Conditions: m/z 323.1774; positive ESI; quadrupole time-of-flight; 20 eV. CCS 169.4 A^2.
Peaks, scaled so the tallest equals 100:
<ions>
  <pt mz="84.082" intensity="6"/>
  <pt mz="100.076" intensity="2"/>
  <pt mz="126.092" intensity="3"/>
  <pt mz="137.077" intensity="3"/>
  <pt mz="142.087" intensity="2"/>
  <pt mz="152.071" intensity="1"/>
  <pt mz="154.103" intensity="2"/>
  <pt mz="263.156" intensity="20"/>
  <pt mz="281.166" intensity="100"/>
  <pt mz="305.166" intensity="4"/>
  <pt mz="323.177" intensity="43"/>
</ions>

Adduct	[M+H]+
Formula	C17H23FN2O3
Smiles	CC(=O)N1CCCC(O)(C(=O)NCCc2ccc(F)cc2C)C1
